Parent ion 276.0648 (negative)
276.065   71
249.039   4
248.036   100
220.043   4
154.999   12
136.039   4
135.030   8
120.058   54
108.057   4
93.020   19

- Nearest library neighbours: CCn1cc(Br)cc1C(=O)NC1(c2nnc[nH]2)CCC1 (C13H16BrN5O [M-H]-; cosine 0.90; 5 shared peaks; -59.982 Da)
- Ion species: [M-H]-
- State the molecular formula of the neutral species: C12H12ClN5O
- Write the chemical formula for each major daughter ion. 248.036 C10H7ClN5O-; 135.030 C5H3N4O-; 108.057 C5H6N3-; 93.020 C3HN4-
- Identify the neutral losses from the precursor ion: C2H4 (ethylene) to 248.036
- Which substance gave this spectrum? 5-chloro-N-[1-(4H-1,2,4-triazol-3-yl)cyclobutyl]pyridine-2-carboxamide
- Structure, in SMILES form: O=C(NC1(c2nnc[nH]2)CCC1)c1ccc(Cl)cn1
- MS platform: Bruker timsTOF Pro 2
- Energy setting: stepped 20/40/60 eV
- CCS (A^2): 172.8
